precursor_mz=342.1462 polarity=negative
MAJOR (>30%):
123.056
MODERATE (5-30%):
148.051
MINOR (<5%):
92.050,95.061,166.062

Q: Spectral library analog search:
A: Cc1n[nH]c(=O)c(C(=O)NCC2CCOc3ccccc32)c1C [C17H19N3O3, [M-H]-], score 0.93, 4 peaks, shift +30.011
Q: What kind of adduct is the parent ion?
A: [M-H]-
Q: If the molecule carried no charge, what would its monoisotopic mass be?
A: 343.1532
Q: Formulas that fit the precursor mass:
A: C18H21N3O4 (+0.8 ppm), C16H23F2N3OS (+1.4 ppm), C19H17N7 (-3.1 ppm), C10H22FN5O7 (+9.2 ppm); 52 CHNOPSFCl formulas within 10 ppm
Q: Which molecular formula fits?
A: C18H21N3O4
Q: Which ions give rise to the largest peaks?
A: 166.062 C7H8N3O2-, 148.051 C7H6N3O-, 123.056 C6H7N2O-
Q: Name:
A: 2-{[(5,6-dimethyl-3-oxo-2,3-dihydropyridazin-4-yl)formamido]methyl}-2-phenylbutanoic acid
Q: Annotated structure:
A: CCC(CNC(=O)c1c(C)c(C)n[nH]c1=O)(C(=O)O)c1ccccc1
Q: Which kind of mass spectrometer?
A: Bruker timsTOF Pro 2
Q: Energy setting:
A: 60 eV
Q: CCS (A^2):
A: 191.6
